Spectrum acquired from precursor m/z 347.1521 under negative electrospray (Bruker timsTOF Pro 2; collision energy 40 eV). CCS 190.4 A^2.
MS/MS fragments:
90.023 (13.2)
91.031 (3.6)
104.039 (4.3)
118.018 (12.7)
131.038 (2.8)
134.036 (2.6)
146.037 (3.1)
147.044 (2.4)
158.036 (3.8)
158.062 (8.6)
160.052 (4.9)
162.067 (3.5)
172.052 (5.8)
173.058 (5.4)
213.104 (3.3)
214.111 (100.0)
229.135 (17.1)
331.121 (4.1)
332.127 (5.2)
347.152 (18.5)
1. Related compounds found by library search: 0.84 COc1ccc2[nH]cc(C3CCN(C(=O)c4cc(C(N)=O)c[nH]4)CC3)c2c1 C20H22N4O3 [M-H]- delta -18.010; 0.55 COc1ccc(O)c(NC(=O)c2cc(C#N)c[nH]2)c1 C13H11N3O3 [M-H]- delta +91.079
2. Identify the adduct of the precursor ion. [M-H]-
3. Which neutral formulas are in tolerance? C16H29Cl2F3 (-1.3 ppm), C20H20N4O2 (+2.2 ppm), C17H21F5N2 (-8.9 ppm); 63 CHNOPSFCl formulas within 10 ppm
4. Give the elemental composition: C20H20N4O2
5. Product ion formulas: 229.135 C14H17N2O-; 214.111 C13H14N2O-; 158.062 C10H8NO-; 118.018 C6H2N2O-; 90.023 C5H2N2-
6. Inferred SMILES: COc1ccc2[nH]cc(C3CCN(C(=O)c4cc(C#N)c[nH]4)CC3)c2c1
